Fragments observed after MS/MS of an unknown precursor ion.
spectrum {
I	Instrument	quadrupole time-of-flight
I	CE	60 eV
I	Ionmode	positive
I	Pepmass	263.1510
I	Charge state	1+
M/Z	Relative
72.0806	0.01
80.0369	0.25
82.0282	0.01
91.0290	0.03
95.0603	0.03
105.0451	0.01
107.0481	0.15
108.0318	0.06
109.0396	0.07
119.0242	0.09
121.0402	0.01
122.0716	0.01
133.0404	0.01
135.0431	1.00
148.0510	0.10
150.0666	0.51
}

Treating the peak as [M+H]+ leaves a neutral of 263.1510 - 1.0073 = 262.1437 Da.
Of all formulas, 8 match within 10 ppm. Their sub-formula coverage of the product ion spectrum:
C13H18N4O2 +2.9 ppm, 100%
C11H23N2O3P -3.5 ppm, 39%
C8H19ClN8 +6.1 ppm, 91%
The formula C13H18N4O2 best accounts for the observed fragments, at +2.9 ppm and RDBE 7.
The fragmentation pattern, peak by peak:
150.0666 C7H8N3O+, loss of C6H11NO
148.0510 C7H6N3O+, loss of C6H13NO
119.0242 C6H3N2O+, loss of C7H16N2O
91.0290 C5H3N2+, loss of C8H16N2O2
80.0369 C4H4N2+, loss of C9H15N2O2
Fragments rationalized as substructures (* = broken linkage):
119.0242 *C(=O)Nc1ccc(*)nc1
91.0290 *Nc1ccc(*)nc1
Output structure CC(=O)N(C)c1ccc(NC(=O)N2CCCC2)cn1, formula C13H18N4O2.
